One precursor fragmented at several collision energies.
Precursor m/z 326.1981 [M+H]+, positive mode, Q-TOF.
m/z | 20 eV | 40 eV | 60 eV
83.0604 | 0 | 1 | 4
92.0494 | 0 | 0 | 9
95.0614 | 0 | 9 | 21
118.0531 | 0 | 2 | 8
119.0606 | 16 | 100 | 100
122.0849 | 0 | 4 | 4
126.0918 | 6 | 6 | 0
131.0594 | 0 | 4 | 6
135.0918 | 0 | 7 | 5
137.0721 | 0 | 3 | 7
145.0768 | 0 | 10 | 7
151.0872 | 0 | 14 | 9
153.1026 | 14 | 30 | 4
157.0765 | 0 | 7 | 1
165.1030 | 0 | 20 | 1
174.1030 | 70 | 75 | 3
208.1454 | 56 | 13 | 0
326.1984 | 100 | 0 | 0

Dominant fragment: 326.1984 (C18H24N5O+) at low energy, 119.0606 (C7H7N2+) at high energy.
Label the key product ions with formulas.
208.1454 C11H18N3O+, 174.1030 C10H12N3+, 165.1030 C9H13N2O+, 153.1026 C8H13N2O+, 151.0872 C8H11N2O+, 119.0606 C7H7N2+, 95.0614 C5H7N2+
Formula:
C18H23N5O
Known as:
[2-(1H-1,3-benzodiazol-1-yl)ethyl]({[(2R,3S)-2-(1-methyl-1H-pyrazol-5-yl)oxolan-3-yl]methyl})amine
What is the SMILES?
C1CC(CNCCn2cnc3ccccc32)C(c2ccnn2C)O1
